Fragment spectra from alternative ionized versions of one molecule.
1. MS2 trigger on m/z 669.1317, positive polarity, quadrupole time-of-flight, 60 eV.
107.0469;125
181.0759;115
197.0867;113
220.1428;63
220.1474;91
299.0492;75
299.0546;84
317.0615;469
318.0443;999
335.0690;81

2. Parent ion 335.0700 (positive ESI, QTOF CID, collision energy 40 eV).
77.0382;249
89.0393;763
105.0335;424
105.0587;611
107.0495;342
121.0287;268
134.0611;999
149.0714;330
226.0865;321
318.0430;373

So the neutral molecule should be 334.0622 from 669.1317 as [2M+H]+, 334.0627 from 335.0700 as [M+H]+.
Suggest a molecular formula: C15H14N2O5S. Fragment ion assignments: from the [M+H]+ precursor, 318.0430 C15H12NO5S+; 134.0611 C8H8NO+; 105.0587 C7H7N+; 105.0335 C7H5O+; 89.0393 C7H5+. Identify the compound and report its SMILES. NC(=O)c1cccc(CNS(=O)(=O)c2ccc(C(=O)O)cc2)c1. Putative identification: 4-{[(3-carbamoylphenyl)methyl]sulfamoyl}benzoic acid.
